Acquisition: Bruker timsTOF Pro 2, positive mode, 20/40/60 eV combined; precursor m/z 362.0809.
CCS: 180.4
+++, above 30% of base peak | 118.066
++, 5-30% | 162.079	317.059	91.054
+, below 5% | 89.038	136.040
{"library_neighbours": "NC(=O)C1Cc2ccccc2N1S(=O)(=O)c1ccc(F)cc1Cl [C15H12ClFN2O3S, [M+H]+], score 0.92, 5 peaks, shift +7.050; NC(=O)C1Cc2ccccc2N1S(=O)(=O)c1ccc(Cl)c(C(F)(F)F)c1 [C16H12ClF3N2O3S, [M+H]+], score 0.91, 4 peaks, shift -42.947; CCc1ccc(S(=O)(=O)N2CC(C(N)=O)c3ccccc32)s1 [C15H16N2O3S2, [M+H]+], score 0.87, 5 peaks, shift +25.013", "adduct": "[M+H]+", "formula": "C16H15N3O5S", "fragments": "317.059 C15H13N2O4S+, 162.079 C9H10N2O+, 118.066 C8H8N+", "groups": "amide; aniline nitrogen; nitro; sulfonamide; benzene ring", "smiles": "Cc1ccc(S(=O)(=O)N2c3ccccc3CC2C(N)=O)cc1[N+](=O)[O-]"}
